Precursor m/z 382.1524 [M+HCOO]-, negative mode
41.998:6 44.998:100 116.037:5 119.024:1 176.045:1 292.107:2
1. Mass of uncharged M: 337.1539
2. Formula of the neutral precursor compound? C18H19N5O2
3. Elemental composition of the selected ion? C19H20N5O4-
4. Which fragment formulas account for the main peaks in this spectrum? 41.998 CNO-
5. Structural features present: amide; benzene ring
6. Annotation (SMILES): CC(C)(C)c1ccc(Oc2nnnn2-c2ccc(C(N)=O)cc2)cc1
7. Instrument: Orbitrap ID-X
8. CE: NCE 60
